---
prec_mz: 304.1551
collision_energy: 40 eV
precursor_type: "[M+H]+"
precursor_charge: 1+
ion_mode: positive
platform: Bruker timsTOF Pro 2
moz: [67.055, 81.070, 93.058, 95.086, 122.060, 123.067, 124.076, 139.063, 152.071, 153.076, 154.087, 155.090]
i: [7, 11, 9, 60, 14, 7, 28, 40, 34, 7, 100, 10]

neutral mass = 303.1471
precursor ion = C17H22NO4+
formula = C17H21NO4
groups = imide, methoxy, benzene ring
smiles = COc1ccc(N2C(=O)CC3(CCCCC3)C2=O)c(OC)c1
name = 2-(2,4-dimethoxyphenyl)-2-azaspiro[4.5]decane-1,3-dione
